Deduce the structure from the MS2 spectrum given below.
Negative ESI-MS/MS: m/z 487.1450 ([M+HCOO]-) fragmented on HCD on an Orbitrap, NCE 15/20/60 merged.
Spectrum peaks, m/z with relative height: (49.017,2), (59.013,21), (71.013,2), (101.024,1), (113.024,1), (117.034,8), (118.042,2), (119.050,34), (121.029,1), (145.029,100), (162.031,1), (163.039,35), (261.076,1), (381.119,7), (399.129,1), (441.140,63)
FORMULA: C20H26O11
NAME: Regaloside I
SMILES: CC(=O)OCC(COC1OC(CO)C(O)C(O)C1O)OC(=O)C=Cc1ccc(O)cc1
